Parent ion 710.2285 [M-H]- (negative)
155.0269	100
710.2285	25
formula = C39H39Cl2N5O4
fragments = 155.0269 C8H8ClO-
class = Indoles and derivatives / Indolecarboxylic acids and derivatives
smiles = O=C(O)c1ccc2c(c1)c(N1CC(C)n3c(c(CCCOc4cc(C)c(Cl)c(C)c4)c4ccc(Cl)c(-c5c(C)nn(C)c5C)c43)C1=O)cn2C
instrument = Orbitrap ID-X
collision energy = stepped or merged NCE 20/45/60
